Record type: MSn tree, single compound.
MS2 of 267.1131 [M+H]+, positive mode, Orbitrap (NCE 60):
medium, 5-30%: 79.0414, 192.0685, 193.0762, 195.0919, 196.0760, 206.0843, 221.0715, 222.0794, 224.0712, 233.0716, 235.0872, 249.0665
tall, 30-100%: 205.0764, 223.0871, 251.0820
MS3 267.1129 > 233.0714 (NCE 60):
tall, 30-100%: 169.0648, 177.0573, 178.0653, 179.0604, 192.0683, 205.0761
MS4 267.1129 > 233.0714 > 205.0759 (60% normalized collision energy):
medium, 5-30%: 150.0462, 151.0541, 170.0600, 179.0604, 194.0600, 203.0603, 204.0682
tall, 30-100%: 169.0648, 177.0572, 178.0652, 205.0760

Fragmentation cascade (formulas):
C16H15N2O2+ -(CH6O)-> C15H9N2O+ -(CO)-> C14H9N2+
Formula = C16H14N2O2
Smiles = COc1ccc(C=C(C#N)c2cccnc2)cc1OC
